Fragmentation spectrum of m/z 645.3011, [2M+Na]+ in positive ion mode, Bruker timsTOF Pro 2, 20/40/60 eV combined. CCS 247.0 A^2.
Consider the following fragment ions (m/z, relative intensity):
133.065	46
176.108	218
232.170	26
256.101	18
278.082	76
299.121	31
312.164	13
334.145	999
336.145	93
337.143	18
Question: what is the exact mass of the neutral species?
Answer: 311.1555
Question: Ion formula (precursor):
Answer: C32H50N2NaO6S2+
Question: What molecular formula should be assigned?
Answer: C16H25NO3S
Question: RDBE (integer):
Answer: 5
Question: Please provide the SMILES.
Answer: Cc1cccc(C(=O)N(CCS(C)(=O)=O)C(C)(C)C)c1C
